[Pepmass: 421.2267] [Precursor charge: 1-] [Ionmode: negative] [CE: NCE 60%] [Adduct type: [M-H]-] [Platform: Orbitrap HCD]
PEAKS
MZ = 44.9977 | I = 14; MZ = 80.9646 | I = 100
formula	C20H38O7S
smiles	CCCCC(CC)COC(=O)CC(C(=O)OCC(CC)CCCC)S(=O)(=O)O
name	Docusate
